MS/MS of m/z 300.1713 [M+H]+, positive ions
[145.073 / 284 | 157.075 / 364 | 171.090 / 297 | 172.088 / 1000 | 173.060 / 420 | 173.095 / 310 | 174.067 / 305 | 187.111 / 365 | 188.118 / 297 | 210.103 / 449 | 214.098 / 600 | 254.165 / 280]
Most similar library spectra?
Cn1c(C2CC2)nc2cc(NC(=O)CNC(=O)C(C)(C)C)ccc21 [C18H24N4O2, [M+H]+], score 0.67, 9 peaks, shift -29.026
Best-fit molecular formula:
C17H21N3O2
Can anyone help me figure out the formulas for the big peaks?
214.098 C12H12N3O+, 210.103 C13H12N3+, 188.118 C11H14N3+, 174.067 C9H8N3O+, 172.088 C10H10N3+
Q: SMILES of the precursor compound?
Cn1c(C2CC2)nc2cc(NC(=O)C3(O)CCCC3)ccc21
Substance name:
N-(2-cyclopropyl-1-methyl-1H-1,3-benzodiazol-5-yl)-1-hydroxycyclopentane-1-carboxamide
Instrument:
Bruker timsTOF Pro 2
Energy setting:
60 eV
CCS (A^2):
179.8
